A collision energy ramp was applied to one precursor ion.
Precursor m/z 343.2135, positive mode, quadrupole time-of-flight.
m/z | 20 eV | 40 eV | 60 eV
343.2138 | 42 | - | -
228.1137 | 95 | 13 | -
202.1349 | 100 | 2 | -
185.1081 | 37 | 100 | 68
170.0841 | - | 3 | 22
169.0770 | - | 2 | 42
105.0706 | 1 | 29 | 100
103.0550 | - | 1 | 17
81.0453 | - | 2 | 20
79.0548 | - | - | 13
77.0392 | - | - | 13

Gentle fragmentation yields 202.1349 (C12H16N3+) as the main ion, while stronger fragmentation makes 105.0706 (C8H9+) the main ion.
Question: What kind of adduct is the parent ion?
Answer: [M+H]+
Question: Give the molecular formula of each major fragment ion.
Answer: 228.1137 C13H14N3O+, 202.1349 C12H16N3+, 185.1081 C12H13N2+, 170.0841 C11H10N2+, 169.0770 C11H9N2+, 105.0706 C8H9+, 103.0550 C8H7+, 81.0453 C4H5N2+
Question: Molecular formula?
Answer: C19H26N4O2
Question: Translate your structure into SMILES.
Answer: C1CCCC(O)C1NC(=O)NCc1nccn1CCc1ccccc1
